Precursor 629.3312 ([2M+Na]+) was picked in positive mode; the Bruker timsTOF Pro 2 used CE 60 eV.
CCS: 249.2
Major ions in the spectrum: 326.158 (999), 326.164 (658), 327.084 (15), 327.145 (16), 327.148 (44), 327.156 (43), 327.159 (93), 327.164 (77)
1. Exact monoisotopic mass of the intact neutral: 303.1695
2. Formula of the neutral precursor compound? C15H21N5O2
3. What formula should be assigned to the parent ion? C30H42N10NaO4+
4. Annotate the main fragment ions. 326.158 C15H21N5NaO2+
